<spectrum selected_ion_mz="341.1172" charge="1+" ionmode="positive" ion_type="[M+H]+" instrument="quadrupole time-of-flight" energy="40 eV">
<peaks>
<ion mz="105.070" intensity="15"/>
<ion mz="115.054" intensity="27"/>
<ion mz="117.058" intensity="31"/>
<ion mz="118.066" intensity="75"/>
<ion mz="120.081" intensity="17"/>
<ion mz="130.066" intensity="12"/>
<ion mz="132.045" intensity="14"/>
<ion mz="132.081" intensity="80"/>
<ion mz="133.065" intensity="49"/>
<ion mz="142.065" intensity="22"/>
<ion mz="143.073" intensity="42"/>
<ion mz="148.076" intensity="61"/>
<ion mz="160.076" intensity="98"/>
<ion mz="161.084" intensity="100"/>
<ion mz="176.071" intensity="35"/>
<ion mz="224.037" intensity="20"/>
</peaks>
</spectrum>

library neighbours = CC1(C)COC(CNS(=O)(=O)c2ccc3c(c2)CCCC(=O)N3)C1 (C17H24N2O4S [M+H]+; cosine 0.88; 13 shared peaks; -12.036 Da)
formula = C15H20N2O5S
fragments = 161.084 C10H11NO+; 160.076 C10H10NO+; 132.081 C9H10N+
rdbe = 7
smiles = CCCN(CC(=O)O)S(=O)(=O)c1ccc2c(c1)CCCC(=O)N2
name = 2-(N-propyl-2-oxo-2,3,4,5-tetrahydro-1H-1-benzazepine-7-sulfonamido)acetic acid
